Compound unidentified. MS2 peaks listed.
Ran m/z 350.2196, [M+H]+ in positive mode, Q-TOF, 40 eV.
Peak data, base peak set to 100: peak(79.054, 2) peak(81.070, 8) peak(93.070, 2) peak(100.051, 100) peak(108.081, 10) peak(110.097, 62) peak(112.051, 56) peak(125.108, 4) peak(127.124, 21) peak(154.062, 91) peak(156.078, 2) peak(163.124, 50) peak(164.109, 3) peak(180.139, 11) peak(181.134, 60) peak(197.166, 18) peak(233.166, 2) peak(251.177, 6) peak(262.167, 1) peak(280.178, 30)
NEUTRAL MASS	349.2114
FRAGMENTS	280.178 C13H22N5O2+; 181.134 C10H17N2O+; 163.124 C10H15N2+; 154.062 C6H8N3O2+; 127.124 C7H15N2+; 112.051 C4H6N3O+; 110.097 C7H12N+; 100.051 C3H6N3O+
FORMULA	C17H27N5O3
SMILES	CCCC(=O)N1CC2CCC(NC(=O)CCn3ncn(C)c3=O)C2C1
